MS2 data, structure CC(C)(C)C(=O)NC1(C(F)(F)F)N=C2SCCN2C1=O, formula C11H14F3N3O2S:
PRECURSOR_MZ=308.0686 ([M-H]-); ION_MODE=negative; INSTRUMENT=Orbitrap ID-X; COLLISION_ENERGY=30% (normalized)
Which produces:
41.9980	2
57.9751	16
165.9986	3
190.9938	15
220.0693	4
248.0640	100
250.9971	11
308.0673	10
